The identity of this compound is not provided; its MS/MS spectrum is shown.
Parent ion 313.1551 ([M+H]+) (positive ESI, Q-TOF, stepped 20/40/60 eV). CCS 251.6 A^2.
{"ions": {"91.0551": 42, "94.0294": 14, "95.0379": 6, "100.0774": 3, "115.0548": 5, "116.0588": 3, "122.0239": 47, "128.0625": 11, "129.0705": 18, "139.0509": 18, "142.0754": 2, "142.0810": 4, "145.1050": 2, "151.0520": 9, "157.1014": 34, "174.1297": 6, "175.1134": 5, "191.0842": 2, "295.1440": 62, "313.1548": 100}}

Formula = C18H20N2O3
Smiles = O=C(c1cc[nH]c(=O)c1)N1CCCC1(CO)Cc1ccccc1
